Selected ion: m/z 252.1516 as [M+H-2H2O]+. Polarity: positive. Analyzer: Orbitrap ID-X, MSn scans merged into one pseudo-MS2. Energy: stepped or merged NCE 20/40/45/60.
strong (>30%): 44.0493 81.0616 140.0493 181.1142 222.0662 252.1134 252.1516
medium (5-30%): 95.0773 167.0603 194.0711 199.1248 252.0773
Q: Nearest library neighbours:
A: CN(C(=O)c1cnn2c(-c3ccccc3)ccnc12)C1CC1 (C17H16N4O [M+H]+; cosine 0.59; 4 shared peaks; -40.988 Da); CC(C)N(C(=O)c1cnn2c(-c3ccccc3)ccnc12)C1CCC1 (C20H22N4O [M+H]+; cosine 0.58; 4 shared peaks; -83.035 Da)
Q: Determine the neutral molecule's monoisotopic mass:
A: 287.1653
Q: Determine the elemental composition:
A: C11H22BN3O5
Q: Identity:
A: Numidargistat
Q: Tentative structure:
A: CC(N)C(=O)N1CC(CCCB(O)O)C(N)(C(=O)O)C1
